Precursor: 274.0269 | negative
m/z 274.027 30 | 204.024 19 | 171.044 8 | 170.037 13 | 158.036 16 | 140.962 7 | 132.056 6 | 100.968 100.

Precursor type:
[M-H]-
Possible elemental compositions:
C6H14ClN3O5S (-0.3 ppm), C10H8F3N3OS (+0.6 ppm), C7H10ClN7OS (-5.2 ppm), C10H6ClN7O (+7.1 ppm); 42 CHNOPSFCl formulas within 10 ppm
Provide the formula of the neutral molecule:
C10H8F3N3OS
Proposed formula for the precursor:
C10H7F3N3OS-
Unsaturation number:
7
So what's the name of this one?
N-(1H-indazol-7-yl)-2-[(trifluoromethyl)sulfanyl]acetamide
Putative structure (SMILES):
O=C(CSC(F)(F)F)Nc1cccc2cn[nH]c12
Which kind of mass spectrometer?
Bruker timsTOF Pro 2
Which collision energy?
20 eV
CCS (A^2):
150.2
